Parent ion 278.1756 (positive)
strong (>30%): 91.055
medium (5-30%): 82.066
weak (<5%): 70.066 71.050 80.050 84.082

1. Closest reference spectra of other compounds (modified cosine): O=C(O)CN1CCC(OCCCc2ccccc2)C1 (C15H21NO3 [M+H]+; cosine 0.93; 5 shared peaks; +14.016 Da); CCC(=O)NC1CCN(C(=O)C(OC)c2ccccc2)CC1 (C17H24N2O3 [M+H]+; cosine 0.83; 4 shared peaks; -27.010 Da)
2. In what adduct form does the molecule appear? [M+H]+
3. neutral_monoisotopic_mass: 277.1678
4. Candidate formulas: C16H23NO3 (+1.9 ppm), C13H24FNO4 (-2.2 ppm), C9H20FN7O2 (+7.5 ppm); 8 CHNOPSFCl formulas within 10 ppm
5. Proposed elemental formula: C16H23NO3
6. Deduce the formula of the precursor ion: C16H24NO3+
7. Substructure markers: 91.055 = benzyl/tropylium, 70.066 = pyrrolinium (proline/pyrrolidine immonium)
8. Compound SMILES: O=C(O)CCN1CCC(OCCCc2ccccc2)C1
9. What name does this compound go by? 3-[3-(3-phenylpropoxy)pyrrolidin-1-yl]propanoic acid
10. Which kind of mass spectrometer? Bruker timsTOF Pro 2
11. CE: 60 eV
12. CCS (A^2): 164.0
